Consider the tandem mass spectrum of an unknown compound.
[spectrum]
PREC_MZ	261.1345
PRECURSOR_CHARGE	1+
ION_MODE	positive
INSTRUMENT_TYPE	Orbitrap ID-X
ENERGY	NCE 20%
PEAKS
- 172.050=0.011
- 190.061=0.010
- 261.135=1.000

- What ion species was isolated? [M+H]+
- Write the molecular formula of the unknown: C13H16N4O2
- SMILES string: CCC(CO)NC(=O)c1ccc2c(N)ncnc2c1
